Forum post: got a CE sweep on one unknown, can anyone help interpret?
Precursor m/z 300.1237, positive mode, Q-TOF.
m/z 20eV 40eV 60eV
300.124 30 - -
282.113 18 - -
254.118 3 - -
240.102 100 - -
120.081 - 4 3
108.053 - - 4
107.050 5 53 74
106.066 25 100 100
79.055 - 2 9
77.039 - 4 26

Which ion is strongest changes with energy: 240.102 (C15H14NO2+) at the low end, 106.066 (C7H8N+) at the high end.
adduct: [M+H]+
fragments: 282.113 C17H16NO3+, 240.102 C15H14NO2+, 107.050 C7H7O+, 106.066 C7H8N+, 77.039 C6H5+
formula: C17H17NO4
smiles: O=C(O)CCc1ccc(NC(=O)Cc2ccc(O)cc2)cc1
